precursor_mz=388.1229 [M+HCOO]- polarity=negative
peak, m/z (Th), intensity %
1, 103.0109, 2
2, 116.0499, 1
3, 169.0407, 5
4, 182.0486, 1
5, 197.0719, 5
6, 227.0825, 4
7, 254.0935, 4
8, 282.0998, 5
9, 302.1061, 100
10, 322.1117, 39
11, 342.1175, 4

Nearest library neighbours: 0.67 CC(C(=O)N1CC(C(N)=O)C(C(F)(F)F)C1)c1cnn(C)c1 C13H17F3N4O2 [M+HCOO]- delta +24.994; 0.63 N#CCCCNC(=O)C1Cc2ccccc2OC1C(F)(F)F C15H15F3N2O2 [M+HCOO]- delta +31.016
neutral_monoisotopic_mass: 343.1256
Candidate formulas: C14H16F3N5O2 (-2.7 ppm), C10H21N3O10 (+5.8 ppm), C11H19F6NO4 (+8.4 ppm); 65 CHNOPSFCl formulas within 10 ppm
From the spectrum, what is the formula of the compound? C14H16F3N5O2
Assign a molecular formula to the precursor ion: C15H17F3N5O4-
Write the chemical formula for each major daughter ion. 322.1117 C14H14F2N5O2-, 302.1061 C14H13FN5O2-, 282.0998 C14H12N5O2-
Connectivity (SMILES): Oc1cccc(C2CN(Cc3nnnn3CC(F)(F)F)CCO2)c1
Which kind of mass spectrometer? Bruker timsTOF Pro 2
CE: stepped 20/40/60 eV
Collision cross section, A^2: 172.5
